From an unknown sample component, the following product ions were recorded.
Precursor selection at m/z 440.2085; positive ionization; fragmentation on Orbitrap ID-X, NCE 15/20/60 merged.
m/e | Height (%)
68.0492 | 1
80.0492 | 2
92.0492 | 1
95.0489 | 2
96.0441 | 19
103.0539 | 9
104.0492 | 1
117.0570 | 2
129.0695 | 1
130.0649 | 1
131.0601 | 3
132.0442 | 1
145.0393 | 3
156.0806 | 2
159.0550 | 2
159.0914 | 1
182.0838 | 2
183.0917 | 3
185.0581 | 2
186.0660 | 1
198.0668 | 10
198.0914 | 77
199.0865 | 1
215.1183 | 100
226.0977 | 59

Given [M+H]+, one obtains M = 440.2085 - 1.0073 = 439.2012 Da.
Within 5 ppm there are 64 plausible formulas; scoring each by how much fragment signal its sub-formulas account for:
C26H25N5O2 +0.9 ppm, 100%
C23H26FN5O3 -1.7 ppm, 100%
C18H29N7O4S +2.4 ppm, 100%
C24H30N3O3P -2.9 ppm, 100%
Rather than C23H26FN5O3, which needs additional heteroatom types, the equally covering C26H25N5O2 is selected (+0.9 ppm, RDBE 17).
What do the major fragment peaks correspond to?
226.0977 C13H12N3O+, loss of C13H14N2O
215.1183 C13H15N2O+, loss of C13H11N3O
198.0914 C13H12NO+, loss of C13H14N4O
198.0668 C11H8N3O+, loss of C15H18N2O
131.0601 C8H7N2+, loss of C18H19N3O2
103.0539 C8H7+, loss of C18H19N5O2
96.0441 C5H6NO+, loss of C21H20N4O
Product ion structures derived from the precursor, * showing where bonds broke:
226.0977 *C(=O)Nc1cc(C2CC2)nn1-c1ccccc1
215.1183 *NC(Cn1ccccc1=O)c1ccccc1
198.0914 *C(Cn1ccccc1=O)c1ccccc1
103.0539 *CC(*)c1ccccc1
Verdict: 3-(3-cyclopropyl-1-phenyl-1H-pyrazol-5-yl)-1-[2-(2-oxo-1,2-dihydropyridin-1-yl)-1-phenylethyl]urea, formula C26H25N5O2, SMILES c1(NC(=O)NC(Cn2ccccc2=O)c2ccccc2)cc(C2CC2)nn1-c1ccccc1.
